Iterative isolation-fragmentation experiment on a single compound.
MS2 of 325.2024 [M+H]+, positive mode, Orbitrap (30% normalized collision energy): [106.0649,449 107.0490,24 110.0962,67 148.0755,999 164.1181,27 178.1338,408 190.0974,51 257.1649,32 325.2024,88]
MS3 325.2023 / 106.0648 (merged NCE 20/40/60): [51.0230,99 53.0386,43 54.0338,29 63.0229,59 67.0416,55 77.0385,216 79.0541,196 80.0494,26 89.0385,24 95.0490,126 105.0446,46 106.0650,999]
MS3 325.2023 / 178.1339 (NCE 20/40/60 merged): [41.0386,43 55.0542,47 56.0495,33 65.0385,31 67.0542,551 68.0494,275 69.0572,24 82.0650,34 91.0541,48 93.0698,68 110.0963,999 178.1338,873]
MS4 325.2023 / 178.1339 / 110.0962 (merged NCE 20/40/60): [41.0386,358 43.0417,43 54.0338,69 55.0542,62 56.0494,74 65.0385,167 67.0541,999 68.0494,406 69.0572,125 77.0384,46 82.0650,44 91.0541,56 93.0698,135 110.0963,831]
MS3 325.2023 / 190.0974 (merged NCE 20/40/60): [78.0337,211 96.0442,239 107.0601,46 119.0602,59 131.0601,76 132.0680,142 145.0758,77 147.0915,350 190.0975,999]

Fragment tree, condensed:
C19H25N4O+, minus C12H17N3O gives C7H8N+
C19H25N4O+, minus C9H9NO gives C10H16N3+, minus C3H4N2 gives C7H12N+
1. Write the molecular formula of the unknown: C19H24N4O
2. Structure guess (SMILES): CC(=O)Nc1ccc(CN2C3CCC2CC(n2cccn2)C3)cc1
